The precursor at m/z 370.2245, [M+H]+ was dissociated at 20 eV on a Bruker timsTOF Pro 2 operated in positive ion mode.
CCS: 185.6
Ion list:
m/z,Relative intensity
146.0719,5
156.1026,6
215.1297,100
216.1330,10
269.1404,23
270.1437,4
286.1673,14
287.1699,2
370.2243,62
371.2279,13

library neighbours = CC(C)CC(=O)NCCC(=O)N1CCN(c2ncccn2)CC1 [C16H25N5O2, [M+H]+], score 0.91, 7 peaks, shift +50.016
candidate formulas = C20H27N5O2 (+2.0 ppm), C16H35NO6S (-3.5 ppm), C15H33FN3O4P (-5.5 ppm), C15H27F4N5O (+5.6 ppm), C19H31NO6 (+5.6 ppm); 34 CHNOPSFCl formulas within 10 ppm
formula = C20H27N5O2
fragments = 286.1673 C15H20N5O+, 269.1404 C15H17N4O+, 215.1297 C12H15N4+, 156.1026 C8H14NO2+, 146.0719 C8H8N3+
smiles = CC(C)CC(=O)NCCC(=O)N1CCCC1c1nc(-c2ccccc2)n[nH]1
